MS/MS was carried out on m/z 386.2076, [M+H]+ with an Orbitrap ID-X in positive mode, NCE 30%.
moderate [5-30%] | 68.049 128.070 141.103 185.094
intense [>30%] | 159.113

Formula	C21H27N3O4
Smiles	CNC(=O)CC1CN(C(=O)NCCc2ccc(OC)c3ccccc23)CC1O
